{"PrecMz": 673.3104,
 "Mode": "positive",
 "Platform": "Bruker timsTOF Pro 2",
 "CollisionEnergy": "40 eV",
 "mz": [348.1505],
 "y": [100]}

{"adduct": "[2M+Na]+", "formula": "C16H21F2N3O2"}
